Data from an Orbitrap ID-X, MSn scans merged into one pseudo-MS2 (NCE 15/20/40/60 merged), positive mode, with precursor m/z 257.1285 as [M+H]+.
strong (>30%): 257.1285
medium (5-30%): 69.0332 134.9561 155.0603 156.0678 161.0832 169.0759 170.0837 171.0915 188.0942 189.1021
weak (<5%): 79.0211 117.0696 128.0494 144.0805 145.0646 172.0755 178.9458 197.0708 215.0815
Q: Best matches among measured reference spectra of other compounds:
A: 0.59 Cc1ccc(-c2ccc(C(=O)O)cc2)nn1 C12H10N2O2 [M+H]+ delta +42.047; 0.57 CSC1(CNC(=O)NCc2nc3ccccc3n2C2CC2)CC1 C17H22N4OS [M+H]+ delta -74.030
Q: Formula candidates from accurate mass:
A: C15H16N2O2 (+0.2 ppm), C8H16N8S (-2.5 ppm), C10H17ClN6 (+3.5 ppm); 10 CHNOPSFCl formulas within 5 ppm
Q: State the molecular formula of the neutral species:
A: C15H16N2O2
Q: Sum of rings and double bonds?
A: 9
Q: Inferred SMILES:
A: Cc1cc2[nH]c(=O)cc(C)c2cc1NC(=O)C1CC1
